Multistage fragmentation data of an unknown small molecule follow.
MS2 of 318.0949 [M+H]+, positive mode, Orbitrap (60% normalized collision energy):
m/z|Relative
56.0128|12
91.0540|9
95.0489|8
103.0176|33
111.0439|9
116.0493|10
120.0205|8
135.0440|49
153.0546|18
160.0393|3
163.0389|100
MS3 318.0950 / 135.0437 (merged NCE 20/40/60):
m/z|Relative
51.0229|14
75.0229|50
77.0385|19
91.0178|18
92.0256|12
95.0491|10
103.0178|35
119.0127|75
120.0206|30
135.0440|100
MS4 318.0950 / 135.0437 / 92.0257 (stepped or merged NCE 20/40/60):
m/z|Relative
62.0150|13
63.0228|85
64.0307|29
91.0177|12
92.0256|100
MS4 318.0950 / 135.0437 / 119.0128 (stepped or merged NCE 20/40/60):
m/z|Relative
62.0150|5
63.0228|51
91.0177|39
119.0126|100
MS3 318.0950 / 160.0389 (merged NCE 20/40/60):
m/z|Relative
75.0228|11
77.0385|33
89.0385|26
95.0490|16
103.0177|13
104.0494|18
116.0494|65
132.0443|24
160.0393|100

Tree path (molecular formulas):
C14H15F3NO4+, minus C6H8F3NO2 gives C8H7O2+, minus C2H3O gives C6H4O+
C14H15F3NO4+, minus C6H8F3NO2 gives C8H7O2+, minus CH4 gives C7H3O2+
C14H15F3NO4+, minus C5H9F3O2 gives C9H6NO2+
FORMULA	C14H14F3NO4
SMILES	COC(=O)c1ccc(C(=O)N2CC(OCC(F)(F)F)C2)cc1
